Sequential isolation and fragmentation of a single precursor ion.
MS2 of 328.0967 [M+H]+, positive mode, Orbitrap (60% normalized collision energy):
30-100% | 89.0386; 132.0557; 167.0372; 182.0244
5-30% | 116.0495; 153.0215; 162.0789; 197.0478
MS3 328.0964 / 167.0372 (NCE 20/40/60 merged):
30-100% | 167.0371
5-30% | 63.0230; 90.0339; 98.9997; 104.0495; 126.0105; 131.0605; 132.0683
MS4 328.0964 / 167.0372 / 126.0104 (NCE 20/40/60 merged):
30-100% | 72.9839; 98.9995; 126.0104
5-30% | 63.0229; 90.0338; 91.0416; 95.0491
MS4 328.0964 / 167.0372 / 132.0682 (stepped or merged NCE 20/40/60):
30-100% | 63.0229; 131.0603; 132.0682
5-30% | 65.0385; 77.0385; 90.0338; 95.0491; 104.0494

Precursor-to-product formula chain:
C16H15ClN5O+, minus C8H7N3O gives C8H8ClN2+, minus C2H3N gives C6H5ClN+
C16H15ClN5O+, minus C8H7N3O gives C8H8ClN2+, minus Cl gives C8H8N2+
What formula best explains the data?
C16H14ClN5O
Structure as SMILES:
CN(C)c1c(Cl)cccc1NC(=O)c1nnc2ccccc2n1
